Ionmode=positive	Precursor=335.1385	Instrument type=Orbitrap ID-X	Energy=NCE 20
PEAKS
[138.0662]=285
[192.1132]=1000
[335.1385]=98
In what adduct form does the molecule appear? [M+H]+
Molecular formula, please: C15H19ClN6O
Any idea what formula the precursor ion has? C15H20ClN6O+
Main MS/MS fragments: 192.1132 C10H14N3O+, 138.0662 C6H8N3O+
Q: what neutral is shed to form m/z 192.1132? C5H6ClN3
Elucidated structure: CN(c1ncc(Cl)cn1)C1CCN(c2nccn(C)c2=O)CC1
Proper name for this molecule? 3-{4-[(5-chloropyrimidin-2-yl)(methyl)amino]piperidin-1-yl}-1-methyl-1,2-dihydropyrazin-2-one
